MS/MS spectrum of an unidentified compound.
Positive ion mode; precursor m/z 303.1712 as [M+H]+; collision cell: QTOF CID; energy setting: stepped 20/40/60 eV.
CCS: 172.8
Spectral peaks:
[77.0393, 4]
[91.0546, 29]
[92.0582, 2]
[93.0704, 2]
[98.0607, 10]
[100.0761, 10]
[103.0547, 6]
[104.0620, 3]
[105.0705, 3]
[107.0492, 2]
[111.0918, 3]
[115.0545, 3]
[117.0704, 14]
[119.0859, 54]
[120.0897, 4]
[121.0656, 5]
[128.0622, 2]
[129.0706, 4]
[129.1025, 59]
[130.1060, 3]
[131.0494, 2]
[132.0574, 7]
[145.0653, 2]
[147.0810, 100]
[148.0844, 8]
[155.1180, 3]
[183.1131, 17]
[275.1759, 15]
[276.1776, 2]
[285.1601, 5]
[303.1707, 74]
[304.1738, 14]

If [M+H]+ is correct, the neutral compound is 303.1712 - 1.0073 = 302.1639 Da.
Accurate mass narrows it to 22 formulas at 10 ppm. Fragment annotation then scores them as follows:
C10H22N8OS +0.6 ppm, 88%
C17H22N2O3 +2.9 ppm, 95%
C11H23N6O2P +6.3 ppm, 92%
C10H19FN8O2 +8.0 ppm, 92%
C12H20F2N6O -9.1 ppm, 84%
Selected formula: C17H22N2O3 (error +2.9 ppm, RDBE 8).
Main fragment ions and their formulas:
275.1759 C16H23N2O2+, loss of carbon monoxide (CO)
183.1131 C9H15N2O2+, loss of C8H8O
147.0810 C10H11O+, loss of C7H12N2O2
129.1025 C6H13N2O+, loss of C11H10O2
119.0859 C9H11+, loss of C8H12N2O3
117.0704 C9H9+, loss of C8H14N2O3
91.0546 C7H7+, loss of C10H16N2O3; benzyl/tropylium
Putative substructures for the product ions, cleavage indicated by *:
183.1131 *CC(*)C(=O)N1CCC(C(=O)NC)C1
147.0810 *C1CCc2cc(C)ccc2O1
129.1025 *N1CCC(C(=O)NC)C1
119.0859 *CCc1cc(C)ccc1*
Result: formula C17H22N2O3, SMILES CNC(=O)C1CCN(C(=O)C2CCc3cc(C)ccc3O2)C1
